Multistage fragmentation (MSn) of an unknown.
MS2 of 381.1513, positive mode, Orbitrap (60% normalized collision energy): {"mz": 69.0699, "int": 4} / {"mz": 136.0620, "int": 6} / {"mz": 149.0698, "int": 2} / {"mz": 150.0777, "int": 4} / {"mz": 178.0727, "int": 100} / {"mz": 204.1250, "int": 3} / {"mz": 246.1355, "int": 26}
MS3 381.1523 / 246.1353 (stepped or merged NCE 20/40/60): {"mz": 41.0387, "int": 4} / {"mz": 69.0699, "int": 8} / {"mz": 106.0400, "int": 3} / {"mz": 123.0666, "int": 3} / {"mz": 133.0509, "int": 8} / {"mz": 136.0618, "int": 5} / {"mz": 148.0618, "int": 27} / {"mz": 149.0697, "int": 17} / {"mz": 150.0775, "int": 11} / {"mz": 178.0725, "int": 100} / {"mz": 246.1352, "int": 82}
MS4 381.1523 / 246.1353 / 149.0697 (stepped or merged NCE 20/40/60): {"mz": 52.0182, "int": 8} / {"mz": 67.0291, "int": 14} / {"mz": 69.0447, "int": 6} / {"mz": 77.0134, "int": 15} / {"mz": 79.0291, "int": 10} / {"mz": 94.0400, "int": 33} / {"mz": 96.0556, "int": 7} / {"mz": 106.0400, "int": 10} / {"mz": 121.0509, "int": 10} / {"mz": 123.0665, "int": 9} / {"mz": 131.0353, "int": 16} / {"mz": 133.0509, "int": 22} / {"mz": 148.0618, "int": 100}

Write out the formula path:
C15H21N6O6+, minus C3H5NO5 gives C12H16N5O+, minus C6H9O gives C6H7N5+
Precursor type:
[M+H]+
Best-fit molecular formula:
C15H20N6O6
What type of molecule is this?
Purine nucleosides
Compound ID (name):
Trabodenoson
What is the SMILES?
O=[N+]([O-])OCC1OC(n2cnc3c(NC4CCCC4)ncnc32)C(O)C1O
